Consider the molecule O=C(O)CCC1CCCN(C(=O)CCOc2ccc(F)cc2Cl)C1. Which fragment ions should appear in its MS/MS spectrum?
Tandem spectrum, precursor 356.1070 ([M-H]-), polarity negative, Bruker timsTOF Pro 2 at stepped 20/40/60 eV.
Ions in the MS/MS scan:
109.009: 5% | 144.986: 100% | 210.113: 60%
CCS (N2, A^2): 188.5
